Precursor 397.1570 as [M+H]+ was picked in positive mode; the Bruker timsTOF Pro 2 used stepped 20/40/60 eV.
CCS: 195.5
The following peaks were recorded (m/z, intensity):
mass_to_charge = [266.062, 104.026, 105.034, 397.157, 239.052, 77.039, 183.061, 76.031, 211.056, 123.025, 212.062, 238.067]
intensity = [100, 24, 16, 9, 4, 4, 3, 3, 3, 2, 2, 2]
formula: C22H21FN2O4
smiles: c1(-c2ncc(-c3ccc(F)cc3)o2)ccccc1C(=O)OCC(=O)N(CC)CC
